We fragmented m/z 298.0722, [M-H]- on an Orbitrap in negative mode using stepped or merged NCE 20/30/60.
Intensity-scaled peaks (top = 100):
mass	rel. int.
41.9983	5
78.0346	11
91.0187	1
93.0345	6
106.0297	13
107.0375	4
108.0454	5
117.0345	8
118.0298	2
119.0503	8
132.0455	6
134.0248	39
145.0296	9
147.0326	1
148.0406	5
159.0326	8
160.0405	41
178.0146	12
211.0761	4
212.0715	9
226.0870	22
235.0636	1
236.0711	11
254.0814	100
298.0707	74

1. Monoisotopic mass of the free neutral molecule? 299.0794
2. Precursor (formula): C16H12NO5-
3. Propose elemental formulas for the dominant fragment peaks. 254.0814 C15H12NO3-; 160.0405 C9H6NO2-; 134.0248 C7H4NO2-
4. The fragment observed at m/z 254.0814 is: C15H12NO3-
5. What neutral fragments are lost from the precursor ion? CO2 (carbon dioxide) to 254.0814
6. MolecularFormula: C16H13NO5
7. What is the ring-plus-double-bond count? 11
8. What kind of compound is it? Cinnamic acids and derivatives / Hydroxycinnamic acids and derivatives
9. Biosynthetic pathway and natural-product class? Alkaloids; Anthranilic acid alkaloids
10. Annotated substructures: carboxylic acid, amide, phenol, benzene ring
11. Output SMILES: c1(O)ccc(NC(=O)C=Cc2ccc(O)cc2)c(C(=O)O)c1
12. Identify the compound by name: Avenanthramide A
13. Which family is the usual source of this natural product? Poaceae
